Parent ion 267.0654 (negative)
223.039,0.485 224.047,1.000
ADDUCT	[M-H]-
FORMULA	C16H12O4
PRECURSOR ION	C16H11O4-
CLASS	Benzenoids > Anthracenes
NP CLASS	Polyketides / Polycyclic aromatic polyketides
NAME	Rubiadin 1-methyl ether
SMILES	COc1c(C)c(O)cc2c1C(=O)c1ccccc1C2=O
MAIN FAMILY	Rubiaceae
INSTRUMENT	Orbitrap ID-X
COLLISION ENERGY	60% (normalized)
